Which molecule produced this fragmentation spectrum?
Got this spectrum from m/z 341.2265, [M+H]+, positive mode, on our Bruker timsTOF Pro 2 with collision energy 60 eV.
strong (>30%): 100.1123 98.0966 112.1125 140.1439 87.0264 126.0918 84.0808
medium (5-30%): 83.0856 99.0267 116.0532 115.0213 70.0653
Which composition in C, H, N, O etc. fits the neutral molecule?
C18H32N2O2S
Propose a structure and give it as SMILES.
CC(C)(SCC(=O)N1CCC(C)C1C)C(=O)N1CCC(C)C1C
